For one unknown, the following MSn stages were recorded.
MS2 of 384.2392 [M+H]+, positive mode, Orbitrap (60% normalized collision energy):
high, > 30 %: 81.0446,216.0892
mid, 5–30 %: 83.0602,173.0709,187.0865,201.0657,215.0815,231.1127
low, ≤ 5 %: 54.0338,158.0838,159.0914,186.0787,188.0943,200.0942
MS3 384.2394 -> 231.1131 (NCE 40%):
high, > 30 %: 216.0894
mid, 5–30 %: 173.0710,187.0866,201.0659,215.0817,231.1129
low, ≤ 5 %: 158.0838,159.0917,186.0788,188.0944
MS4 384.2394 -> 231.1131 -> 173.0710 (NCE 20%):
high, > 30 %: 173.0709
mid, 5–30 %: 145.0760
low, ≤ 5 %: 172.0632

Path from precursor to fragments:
C21H30N5O2+ -(C8H15N3)-> C13H15N2O2+ -(C3H6O)-> C10H9N2O+
What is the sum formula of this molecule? C21H29N5O2
Structure, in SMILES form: CC(C)(C)n1cc(CNC(c2cc(OC)cc(OC)c2)c2nccn2C)cn1
